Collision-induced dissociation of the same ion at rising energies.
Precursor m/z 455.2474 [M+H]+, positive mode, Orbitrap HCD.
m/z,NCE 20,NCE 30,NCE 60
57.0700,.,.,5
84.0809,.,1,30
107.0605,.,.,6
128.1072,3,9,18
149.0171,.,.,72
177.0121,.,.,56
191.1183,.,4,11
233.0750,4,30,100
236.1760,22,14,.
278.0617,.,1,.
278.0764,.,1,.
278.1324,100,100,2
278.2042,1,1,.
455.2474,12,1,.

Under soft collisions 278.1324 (C14H20N3OS+) leads; under hard collisions 233.0750 (C12H13N2OS+) leads.
fragments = 278.1324 C14H20N3OS+; 236.1760 C13H22N3O+; 233.0750 C12H13N2OS+; 191.1183 C11H15N2O+; 177.0121 C8H5N2OS+; 149.0171 C7H5N2S+; 128.1072 C7H14NO+; 84.0809 C5H10N+
formula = C25H34N4O2S
name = Tenovin-6
smiles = CN(C)CCCCC(=O)Nc1ccc(NC(=S)NC(=O)c2ccc(C(C)(C)C)cc2)cc1
